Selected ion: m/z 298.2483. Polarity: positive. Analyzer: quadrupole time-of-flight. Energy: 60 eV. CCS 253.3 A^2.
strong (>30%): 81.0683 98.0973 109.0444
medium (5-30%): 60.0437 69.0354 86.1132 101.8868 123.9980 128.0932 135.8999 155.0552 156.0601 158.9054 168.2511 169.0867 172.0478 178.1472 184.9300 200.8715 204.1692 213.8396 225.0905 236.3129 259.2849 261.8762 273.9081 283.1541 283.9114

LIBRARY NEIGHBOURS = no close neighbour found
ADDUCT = [M+H]+
NEUTRAL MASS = 297.2416
FORMULA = C16H31N3O2
FRAGMENTS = 128.0932 C6H12N2O+, 98.0973 C6H12N+, 81.0683 C6H9+, 60.0437 C2H6NO+
SMILES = CCC(CO)NC(=O)NC1CCC(N2CCCCC2)CC1
